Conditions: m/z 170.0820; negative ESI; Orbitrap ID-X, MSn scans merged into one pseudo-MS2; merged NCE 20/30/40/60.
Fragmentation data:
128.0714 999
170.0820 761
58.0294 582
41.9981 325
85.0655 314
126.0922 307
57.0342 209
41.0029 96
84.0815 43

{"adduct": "[M-H]-", "formula": "C8H13NO3", "groups": "carboxylic acid; amide", "name": "2-cyclopropyl-2-acetamidopropanoic acid", "smiles": "C1CC1C(C)(NC(C)=O)C(=O)O"}
